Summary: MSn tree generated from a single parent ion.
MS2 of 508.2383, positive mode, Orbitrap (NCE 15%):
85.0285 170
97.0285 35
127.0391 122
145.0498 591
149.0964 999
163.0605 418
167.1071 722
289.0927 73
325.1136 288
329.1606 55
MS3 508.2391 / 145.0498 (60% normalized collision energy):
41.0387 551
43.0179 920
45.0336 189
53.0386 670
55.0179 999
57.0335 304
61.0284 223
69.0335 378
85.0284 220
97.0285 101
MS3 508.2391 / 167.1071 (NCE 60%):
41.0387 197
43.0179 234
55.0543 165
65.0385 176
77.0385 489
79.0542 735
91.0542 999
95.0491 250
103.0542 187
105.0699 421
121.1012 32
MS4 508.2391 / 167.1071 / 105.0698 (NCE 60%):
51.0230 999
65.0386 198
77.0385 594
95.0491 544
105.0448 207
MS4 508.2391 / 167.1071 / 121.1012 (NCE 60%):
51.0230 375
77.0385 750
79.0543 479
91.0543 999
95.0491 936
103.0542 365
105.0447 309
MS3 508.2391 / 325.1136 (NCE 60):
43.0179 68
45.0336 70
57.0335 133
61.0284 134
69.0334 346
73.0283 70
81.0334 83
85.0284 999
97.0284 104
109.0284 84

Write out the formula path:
C22H38NO12+, minus C16H29NO8 gives C6H9O4+
C22H38NO12+, minus C12H23NO10 gives C10H15O2+, minus C2H6O2 gives C8H9+
C22H38NO12+, minus C12H23NO10 gives C10H15O2+, minus CH2O2 gives C9H13+
C22H38NO12+, minus C10H17NO2 gives C12H21O10+
Q: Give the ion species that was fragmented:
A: [M+NH4]+
Q: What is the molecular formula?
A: C22H34O12
Q: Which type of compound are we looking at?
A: Carbohydrates and carbohydrate conjugates
Q: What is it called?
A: jasminoside R
Q: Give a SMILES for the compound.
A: CC1=C(C(=O)OC2OC(COC3OC(CO)C(O)C(O)C3O)C(O)C(O)C2O)C(C)(C)CC=C1
Q: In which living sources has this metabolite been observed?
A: Gardenia jasminoides
